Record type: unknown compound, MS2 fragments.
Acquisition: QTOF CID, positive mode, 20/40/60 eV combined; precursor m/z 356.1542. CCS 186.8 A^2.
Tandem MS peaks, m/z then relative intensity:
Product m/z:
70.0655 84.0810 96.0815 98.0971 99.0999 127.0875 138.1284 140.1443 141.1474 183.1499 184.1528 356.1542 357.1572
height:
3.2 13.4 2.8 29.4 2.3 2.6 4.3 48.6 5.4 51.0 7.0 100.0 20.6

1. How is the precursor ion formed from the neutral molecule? [M+H]+
2. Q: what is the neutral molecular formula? C17H23ClFN3O2
3. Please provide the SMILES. CCCCN1CCC(NC(=O)C(=O)Nc2ccc(F)cc2Cl)CC1
